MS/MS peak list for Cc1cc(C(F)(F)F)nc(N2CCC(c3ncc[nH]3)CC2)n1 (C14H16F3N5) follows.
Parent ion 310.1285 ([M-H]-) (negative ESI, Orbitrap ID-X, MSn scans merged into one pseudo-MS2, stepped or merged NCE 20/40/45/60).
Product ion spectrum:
strong (>30%): 106.053 121.077 [C7H9N2-] 176.043 [C6H5F3N3-] 310.128 [C14H15F3N5-]
medium (5-30%): 41.014 68.995 [CF3-] 91.030 [C5H3N2-] 106.041 [C5H4N3-] 119.061 [C7H7N2-]
weak (<5%): 66.022 [C3H2N2-] 105.046 [C6H5N2-] 133.077 [C8H9N2-] 134.022
